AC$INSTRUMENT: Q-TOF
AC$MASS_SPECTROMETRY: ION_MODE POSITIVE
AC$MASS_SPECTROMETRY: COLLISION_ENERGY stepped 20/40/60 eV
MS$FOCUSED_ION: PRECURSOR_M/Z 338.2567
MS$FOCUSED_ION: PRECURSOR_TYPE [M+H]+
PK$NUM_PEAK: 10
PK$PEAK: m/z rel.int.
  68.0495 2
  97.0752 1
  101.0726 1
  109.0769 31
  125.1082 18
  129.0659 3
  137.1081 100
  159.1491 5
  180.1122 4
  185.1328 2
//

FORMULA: C17H31N5O2
SMILES: n1c(C)c(CNC(=O)N(CC)CC(=O)NC(C)(C)C)c(C)n1CC
